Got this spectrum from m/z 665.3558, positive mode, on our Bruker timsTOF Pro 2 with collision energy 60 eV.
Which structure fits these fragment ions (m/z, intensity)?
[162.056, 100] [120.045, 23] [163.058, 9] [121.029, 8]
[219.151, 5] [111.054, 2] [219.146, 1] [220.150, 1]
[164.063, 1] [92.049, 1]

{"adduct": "[2M+H]+", "formula": "C18H24N2O4", "groups": "ester, amide, benzene ring, piperidine", "smiles": "CCC1CCCCN1C(=O)COC(=O)c1ccc(NC(C)=O)cc1"}
